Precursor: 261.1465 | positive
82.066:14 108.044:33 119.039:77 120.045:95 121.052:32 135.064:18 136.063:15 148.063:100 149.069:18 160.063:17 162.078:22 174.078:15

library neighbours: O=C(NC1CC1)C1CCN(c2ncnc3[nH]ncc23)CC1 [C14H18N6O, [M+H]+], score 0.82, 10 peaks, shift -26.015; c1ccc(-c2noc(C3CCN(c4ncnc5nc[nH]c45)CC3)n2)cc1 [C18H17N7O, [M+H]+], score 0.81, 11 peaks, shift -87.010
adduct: [M+H]+
candidate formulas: C12H16N6O (+2.6 ppm), C10H21N4O2P (-3.8 ppm), C12H24N2S2 (+4.4 ppm); 13 CHNOPSFCl formulas within 10 ppm
formula: C12H16N6O
groups: amide; piperidine; pyrazole; pyrimidine
smiles: NC(=O)CC1CCN(c2ncnc3[nH]ncc23)CC1
instrument: Bruker timsTOF Pro 2
collision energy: 60 eV
ccs: 161.2
